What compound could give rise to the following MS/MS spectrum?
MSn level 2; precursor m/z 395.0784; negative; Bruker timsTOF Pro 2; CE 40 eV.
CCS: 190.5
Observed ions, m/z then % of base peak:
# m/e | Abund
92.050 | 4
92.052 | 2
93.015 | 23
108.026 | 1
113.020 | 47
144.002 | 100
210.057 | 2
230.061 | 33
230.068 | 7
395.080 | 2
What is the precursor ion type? [M-H]-
What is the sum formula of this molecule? C19H16ClF3N2O2
Canonical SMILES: O=C(Nc1ccc(F)cc1Cl)C1CCN(C(=O)c2ccc(F)cc2F)CC1
